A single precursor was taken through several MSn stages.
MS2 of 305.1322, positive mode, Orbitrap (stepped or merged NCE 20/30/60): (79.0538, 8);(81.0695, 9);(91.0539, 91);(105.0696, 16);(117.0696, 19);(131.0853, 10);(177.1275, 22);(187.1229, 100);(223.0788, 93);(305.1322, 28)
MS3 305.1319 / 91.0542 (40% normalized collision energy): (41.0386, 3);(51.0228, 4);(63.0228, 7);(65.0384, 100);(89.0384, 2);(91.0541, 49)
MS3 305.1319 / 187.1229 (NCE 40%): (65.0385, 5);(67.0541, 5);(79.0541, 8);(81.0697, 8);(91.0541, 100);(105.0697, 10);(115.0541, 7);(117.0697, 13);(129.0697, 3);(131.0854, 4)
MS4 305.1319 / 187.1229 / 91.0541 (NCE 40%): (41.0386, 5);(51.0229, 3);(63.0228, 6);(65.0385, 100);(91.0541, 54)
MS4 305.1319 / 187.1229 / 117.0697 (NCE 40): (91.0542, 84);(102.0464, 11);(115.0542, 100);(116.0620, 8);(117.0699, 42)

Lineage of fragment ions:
C16H21N2O2S+, minus C9H14N2O2S gives C7H7+
How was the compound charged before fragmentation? [M+H]+. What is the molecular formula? C16H20N2O2S. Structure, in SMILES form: n1c(C)ccn1S(=O)(=O)c1ccc(C2CCCCC2)cc1.
